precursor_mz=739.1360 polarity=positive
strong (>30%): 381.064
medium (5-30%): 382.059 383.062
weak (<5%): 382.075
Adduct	[2M+Na]+
Formula	C16H14N4O4S
Rdbe	12
Instrument	Bruker timsTOF Pro 2
Collision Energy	40 eV
Ccs	256.0
